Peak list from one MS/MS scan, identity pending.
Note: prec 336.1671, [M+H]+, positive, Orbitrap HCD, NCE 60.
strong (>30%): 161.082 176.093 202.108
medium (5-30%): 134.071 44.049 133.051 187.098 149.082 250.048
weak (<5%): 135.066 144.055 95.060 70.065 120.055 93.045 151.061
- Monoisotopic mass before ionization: 335.1607
- Best-matching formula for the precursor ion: C16H18N9+
- Assign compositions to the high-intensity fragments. 202.108 C10H12N5+, 176.093 C8H10N5+, 161.082 C8H9N4+
- What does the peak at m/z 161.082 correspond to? C8H9N4+
- Neutral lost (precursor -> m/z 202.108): C6H6N4
- Formula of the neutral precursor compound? C16H17N9
- Index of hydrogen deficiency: 13
- Identify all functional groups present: aniline nitrogen, piperazine, imidazole, pyrimidine
- Annotated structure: Cn1cnc2c(N3CCN(c4ncnc5cc[nH]c45)CC3)ncnc21
